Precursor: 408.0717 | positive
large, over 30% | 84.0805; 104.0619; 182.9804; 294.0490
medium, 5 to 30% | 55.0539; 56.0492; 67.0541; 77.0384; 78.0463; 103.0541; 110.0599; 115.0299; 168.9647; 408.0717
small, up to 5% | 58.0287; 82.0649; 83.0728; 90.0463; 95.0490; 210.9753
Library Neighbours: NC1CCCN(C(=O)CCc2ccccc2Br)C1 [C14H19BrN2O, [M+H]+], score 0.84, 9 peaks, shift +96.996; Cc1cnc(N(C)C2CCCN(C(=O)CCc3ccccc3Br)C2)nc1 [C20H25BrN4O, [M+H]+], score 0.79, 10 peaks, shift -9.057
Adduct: [M+H]+
Formula: C18H19BrFN3O2
Fragments: 294.0490 C14H17BrNO+; 182.9804 C8H8Br+; 168.9647 C7H6Br+; 84.0805 C5H10N+; 56.0492 C3H6N+
Smiles: O=C(CCc1ccccc1Br)N1CCC(Oc2ncc(F)cn2)CC1
Instrument: Orbitrap ID-X, MSn scans merged into one pseudo-MS2
Collision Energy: NCE 15/20/40/60 merged
